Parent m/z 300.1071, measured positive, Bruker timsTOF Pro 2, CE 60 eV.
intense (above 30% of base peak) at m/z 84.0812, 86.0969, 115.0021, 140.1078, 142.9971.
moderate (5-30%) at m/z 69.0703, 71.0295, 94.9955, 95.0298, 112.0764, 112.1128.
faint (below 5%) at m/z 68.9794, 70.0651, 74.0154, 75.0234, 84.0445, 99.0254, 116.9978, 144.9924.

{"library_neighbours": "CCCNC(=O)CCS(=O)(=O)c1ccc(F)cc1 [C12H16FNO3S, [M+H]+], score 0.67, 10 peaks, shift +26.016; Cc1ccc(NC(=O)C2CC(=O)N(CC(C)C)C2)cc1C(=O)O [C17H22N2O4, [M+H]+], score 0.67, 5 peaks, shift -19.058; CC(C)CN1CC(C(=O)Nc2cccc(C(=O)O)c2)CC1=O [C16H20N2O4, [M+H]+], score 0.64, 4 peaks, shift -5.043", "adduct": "[M+H]+", "formula": "C14H18FNO3S", "fragments": "142.9971 C6H4FOS+; 140.1078 C8H14NO+; 115.0021 C5H4FS+; 95.0298 C6H4F+; 94.9955 C5H3S+; 86.0969 C5H12N+; 84.0812 C5H10N+; 69.0703 C5H9+", "diagnostic_ions": "84.0812 = tetrahydropyridinium (piperidine type)", "smiles": "O=C(CCS(=O)(=O)c1ccccc1F)N1CCCCC1"}
